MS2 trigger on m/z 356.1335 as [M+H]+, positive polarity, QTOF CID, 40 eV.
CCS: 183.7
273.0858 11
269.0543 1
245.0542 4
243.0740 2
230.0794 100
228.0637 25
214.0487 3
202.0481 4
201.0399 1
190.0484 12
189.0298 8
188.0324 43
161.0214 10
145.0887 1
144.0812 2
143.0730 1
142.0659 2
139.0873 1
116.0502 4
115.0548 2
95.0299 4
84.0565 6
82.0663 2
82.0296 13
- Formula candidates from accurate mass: C15H16F3N5O2 (+1.7 ppm), C14H27Cl2N3OS (+2.9 ppm), C10H19F2N7O3S (+6.8 ppm); 75 CHNOPSFCl formulas within 10 ppm
- Formula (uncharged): C15H16F3N5O2
- Which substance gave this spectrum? 1-methyl-N-{1-[3-(trifluoromethoxy)phenyl]pyrrolidin-3-yl}-1H-1,2,3-triazole-5-carboxamide
- Please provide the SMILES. Cn1nncc1C(=O)NC1CCN(c2cccc(OC(F)(F)F)c2)C1
